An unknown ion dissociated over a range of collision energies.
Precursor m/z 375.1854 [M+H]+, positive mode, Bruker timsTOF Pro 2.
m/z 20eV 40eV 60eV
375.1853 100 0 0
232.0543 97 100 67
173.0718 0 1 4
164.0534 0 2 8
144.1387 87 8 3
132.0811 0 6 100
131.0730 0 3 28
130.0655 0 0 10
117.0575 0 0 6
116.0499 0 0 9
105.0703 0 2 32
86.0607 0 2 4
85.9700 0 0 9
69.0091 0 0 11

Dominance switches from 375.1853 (C19H27N4O2S+) to 132.0811 (C9H10N+) across the collision energy range.
Q: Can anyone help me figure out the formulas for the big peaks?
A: 232.0543 C11H10N3OS+, 144.1387 C8H18NO+, 132.0811 C9H10N+, 105.0703 C8H9+, 69.0091 C2HN2O+
Q: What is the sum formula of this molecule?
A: C19H26N4O2S
Q: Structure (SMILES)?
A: Cc1cc(C)cc(-c2nnc(NC(=O)N3CCCOC(C(C)C)C3)s2)c1
Q: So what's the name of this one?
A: N-[5-(3,5-dimethylphenyl)-1,3,4-thiadiazol-2-yl]-2-(propan-2-yl)-1,4-oxazepane-4-carboxamide
